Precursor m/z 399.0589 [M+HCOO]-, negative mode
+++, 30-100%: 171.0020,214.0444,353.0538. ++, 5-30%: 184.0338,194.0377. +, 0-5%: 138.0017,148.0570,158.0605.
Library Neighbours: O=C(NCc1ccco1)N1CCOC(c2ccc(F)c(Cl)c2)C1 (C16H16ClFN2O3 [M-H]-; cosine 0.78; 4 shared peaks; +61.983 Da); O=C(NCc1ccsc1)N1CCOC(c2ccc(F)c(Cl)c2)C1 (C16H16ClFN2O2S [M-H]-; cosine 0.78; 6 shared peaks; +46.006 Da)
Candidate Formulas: C16H16ClFN2O2S (+0.5 ppm), C21H13ClF2O (-4.5 ppm), C12H16ClFN2O7 (-6.5 ppm), C9H19FO11S (-7.1 ppm), C13H17Cl2F5O (+8.6 ppm); 144 CHNOPSFCl formulas within 10 ppm
Formula: C16H16ClFN2O2S
Fragments: 353.0538 C16H15ClFN2O2S-, 214.0444 C10H10ClFNO-, 184.0338 C9H8ClFN-
Smiles: O=C(NCc1cccs1)N1CCOC(c2ccc(F)c(Cl)c2)C1
Name: 2-(3-chloro-4-fluorophenyl)-N-[(thiophen-2-yl)methyl]morpholine-4-carboxamide
Instrument: Bruker timsTOF Pro 2
Collision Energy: 20/40/60 eV combined
Ccs: 191.4
